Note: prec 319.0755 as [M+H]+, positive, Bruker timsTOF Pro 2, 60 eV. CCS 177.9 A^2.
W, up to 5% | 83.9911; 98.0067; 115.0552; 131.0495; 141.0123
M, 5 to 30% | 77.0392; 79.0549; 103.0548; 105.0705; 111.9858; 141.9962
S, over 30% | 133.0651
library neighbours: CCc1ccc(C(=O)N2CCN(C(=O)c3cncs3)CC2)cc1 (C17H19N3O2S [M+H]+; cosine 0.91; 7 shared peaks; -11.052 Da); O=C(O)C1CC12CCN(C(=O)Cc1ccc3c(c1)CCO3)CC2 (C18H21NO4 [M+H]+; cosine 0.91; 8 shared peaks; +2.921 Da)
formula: C15H14N2O4S
precursor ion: C15H15N2O4S+
name: 2-{[2-(2,3-dihydro-1-benzofuran-5-yl)acetamido]methyl}-1,3-thiazole-4-carboxylic acid
smiles: O=C(Cc1ccc2c(c1)CCO2)NCc1nc(C(=O)O)cs1
